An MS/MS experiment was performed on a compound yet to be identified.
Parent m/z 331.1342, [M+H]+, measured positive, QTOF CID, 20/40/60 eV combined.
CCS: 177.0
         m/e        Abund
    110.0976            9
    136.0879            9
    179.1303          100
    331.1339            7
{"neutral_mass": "330.1263", "precursor_ion": "C15H19N6OS+", "fragments": "179.1303 C9H15N4+, 136.0879 C7H10N3+, 110.0976 C7H12N+", "formula": "C15H18N6OS", "rdbe": "10", "groups": "tertiary amine; piperidine; thiophene", "smiles": "c1ncn(CC2CCCN(Cc3nc(-c4ccsc4)no3)C2)n1"}
